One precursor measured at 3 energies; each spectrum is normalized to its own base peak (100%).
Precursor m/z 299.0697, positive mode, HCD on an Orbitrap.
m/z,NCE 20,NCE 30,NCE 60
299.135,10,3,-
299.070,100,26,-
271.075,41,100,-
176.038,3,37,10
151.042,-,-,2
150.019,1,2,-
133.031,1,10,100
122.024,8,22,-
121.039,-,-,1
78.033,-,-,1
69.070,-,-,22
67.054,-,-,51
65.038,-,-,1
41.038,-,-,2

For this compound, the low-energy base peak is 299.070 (C12H15N2O5S+) and the high-energy base peak is 133.031 (C5H9O2S+).
1. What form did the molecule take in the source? [M+H]+
2. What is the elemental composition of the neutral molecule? C12H14N2O5S
3. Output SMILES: O=C(NC1CCCS(=O)(=O)C1)c1ccc(C(=O)O)nc1
